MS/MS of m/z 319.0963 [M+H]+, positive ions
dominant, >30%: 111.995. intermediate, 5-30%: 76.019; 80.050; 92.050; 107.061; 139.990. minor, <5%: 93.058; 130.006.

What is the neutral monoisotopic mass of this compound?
318.0884
Formula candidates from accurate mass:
C15H15ClN4O2 (+2.1 ppm), C13H20ClN2O3P (-3.1 ppm), C10H12F6N4O (-7.9 ppm); 75 CHNOPSFCl formulas within 10 ppm
Identify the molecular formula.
C15H15ClN4O2
How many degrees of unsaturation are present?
10
Compound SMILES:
CN(Cc1ccncc1)C(=O)CNC(=O)c1ccc(Cl)cn1
What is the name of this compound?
2-[(5-chloropyridin-2-yl)formamido]-N-methyl-N-[(pyridin-4-yl)methyl]acetamide
Instrument:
Bruker timsTOF Pro 2
CE:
60 eV
CCS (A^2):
176.0
